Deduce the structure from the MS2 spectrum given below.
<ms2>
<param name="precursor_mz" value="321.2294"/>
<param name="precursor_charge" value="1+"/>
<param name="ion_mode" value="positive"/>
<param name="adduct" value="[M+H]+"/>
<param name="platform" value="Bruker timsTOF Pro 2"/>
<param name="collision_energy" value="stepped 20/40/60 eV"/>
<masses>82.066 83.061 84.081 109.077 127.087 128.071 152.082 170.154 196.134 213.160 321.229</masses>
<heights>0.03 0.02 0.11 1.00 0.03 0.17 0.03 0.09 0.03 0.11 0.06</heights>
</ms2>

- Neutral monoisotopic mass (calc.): 320.2212
- formula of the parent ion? C17H29N4O2+
- Which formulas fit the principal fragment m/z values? 213.160 C11H21N2O2+, 196.134 C11H18NO2+, 170.154 C10H20NO+, 128.071 C6H10NO2+, 109.077 C6H9N2+, 84.081 C5H10N+
- m/z 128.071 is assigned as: C6H10NO2+
- what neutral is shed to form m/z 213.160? C6H8N2
- Which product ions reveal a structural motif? 84.081 = tetrahydropyridinium (piperidine type)
- Which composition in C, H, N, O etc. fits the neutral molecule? C17H28N4O2
- Double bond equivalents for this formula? 6
- What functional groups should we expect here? urea, piperidine, pyrazole
- Which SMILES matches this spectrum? CC(NC(=O)N1CCC(OC2CCCC2)CC1)c1ccn(C)n1
